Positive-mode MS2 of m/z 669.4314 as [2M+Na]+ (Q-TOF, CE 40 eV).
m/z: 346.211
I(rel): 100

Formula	C17H29N3O3
Precursor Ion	C34H58N6NaO6+
